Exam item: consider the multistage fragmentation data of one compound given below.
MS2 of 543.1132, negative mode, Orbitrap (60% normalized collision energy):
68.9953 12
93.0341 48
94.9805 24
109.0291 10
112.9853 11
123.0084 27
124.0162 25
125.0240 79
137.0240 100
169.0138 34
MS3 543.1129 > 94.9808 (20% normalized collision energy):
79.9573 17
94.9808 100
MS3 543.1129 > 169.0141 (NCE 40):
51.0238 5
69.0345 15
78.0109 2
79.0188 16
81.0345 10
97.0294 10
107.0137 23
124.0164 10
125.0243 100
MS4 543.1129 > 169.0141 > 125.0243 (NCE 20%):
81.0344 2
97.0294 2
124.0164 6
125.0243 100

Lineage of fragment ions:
C26H23O13- -(C19H18O8)-> C7H5O5- -(CO2)-> C6H5O3-
1. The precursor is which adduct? [M-H]-
2. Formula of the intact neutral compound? C26H24O13
3. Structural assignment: O=C(OCC1OC(Oc2ccc(O)cc2)C(OC(=O)c2cc(O)c(O)c(O)c2)C(O)C1O)c1ccc(O)cc1
4. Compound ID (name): hyemaloside B
